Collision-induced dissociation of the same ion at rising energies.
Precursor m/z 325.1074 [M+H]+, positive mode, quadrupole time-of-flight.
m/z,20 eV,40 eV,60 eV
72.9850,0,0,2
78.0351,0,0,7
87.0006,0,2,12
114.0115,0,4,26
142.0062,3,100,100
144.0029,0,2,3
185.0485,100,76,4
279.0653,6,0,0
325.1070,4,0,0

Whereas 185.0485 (C8H10ClN2O+) is the most intense fragment under gentle conditions, 142.0062 (C6H5ClNO+) prevails under harsh ones.
Identify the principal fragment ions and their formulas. 185.0485 C8H10ClN2O+, 142.0062 C6H5ClNO+, 114.0115 C5H5ClN+
State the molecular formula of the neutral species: C14H17ClN4O3
Please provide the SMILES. c1(C(=O)OCC)cn(CCNC(=O)c2cc(Cl)cn2C)cn1
Name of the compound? ethyl 1-{2-[(4-chloro-1-methyl-1H-pyrrol-2-yl)formamido]ethyl}-1H-imidazole-4-carboxylate
